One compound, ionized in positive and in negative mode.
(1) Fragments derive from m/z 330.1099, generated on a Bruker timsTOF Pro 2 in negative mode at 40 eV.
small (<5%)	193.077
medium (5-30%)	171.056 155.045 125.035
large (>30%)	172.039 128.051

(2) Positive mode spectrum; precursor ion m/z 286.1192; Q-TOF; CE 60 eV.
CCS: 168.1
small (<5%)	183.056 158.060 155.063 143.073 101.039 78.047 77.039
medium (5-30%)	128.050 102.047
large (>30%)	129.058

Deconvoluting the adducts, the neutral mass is 285.1117 from 330.1099 as [M+HCOO]-, 285.1119 from 286.1192 as [M+H]+.
- Provide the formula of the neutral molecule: C15H15N3O3
- MS2 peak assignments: from the [M+HCOO]- precursor, 193.077 C13H9N2-; 171.056 C10H7N2O-; 155.045 C6H7N2O3-; 128.051 C9H6N-; 125.035 C5H5N2O2-
- SMILES: NC(=O)C1COCCN1C(=O)c1ccc2ncccc2c1
